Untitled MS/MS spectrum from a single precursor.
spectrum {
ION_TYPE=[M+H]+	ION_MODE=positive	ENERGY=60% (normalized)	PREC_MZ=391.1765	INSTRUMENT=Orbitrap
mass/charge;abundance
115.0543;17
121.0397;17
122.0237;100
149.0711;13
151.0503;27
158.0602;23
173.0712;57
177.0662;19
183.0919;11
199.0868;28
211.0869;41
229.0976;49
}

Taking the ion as [M+H]+, the neutral mass is 391.1765 - 1.0073 = 390.1692 Da.
Candidate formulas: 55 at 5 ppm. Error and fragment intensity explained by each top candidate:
C22H22N4O3 +0.1 ppm, 100%
C16H23N8O2P +2.7 ppm, 100%
C19H23FN4O4 -2.8 ppm, 100%
Result: C22H22N4O3 (+0.1 ppm, RDBE 14). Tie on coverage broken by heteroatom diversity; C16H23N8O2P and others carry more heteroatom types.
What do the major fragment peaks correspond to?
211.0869 C13H11N2O+, loss of C9H12N2O2
199.0868 C12H11N2O+, loss of C10H12N2O2
183.0919 C12H11N2+, loss of C10H12N2O3
177.0662 C9H9N2O2+, loss of C13H14N2O
173.0712 C10H9N2O+, loss of C12H14N2O2
151.0503 C7H7N2O2+, loss of C15H16N2O
149.0711 C8H9N2O+, loss of C14H14N2O2
122.0237 C6H4NO2+, loss of C16H19N3O
121.0397 C6H5N2O+, loss of C16H18N2O2
Substructure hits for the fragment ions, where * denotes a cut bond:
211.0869 *CC(C*)n1nc(-c2ccccc2)ccc1=O
173.0712 *n1nc(-c2ccccc2)ccc1=O
122.0237 *Oc1ccc(C(*)=O)cn1
Solution: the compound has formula C22H22N4O3 and SMILES CC(C)Oc1ccc(C(=O)N2CC(n3nc(-c4ccccc4)ccc3=O)C2)cn1.
